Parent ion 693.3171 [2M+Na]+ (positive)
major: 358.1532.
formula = C20H21N3O2
instrument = Bruker timsTOF Pro 2
collision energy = stepped 20/40/60 eV
ccs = 250.9
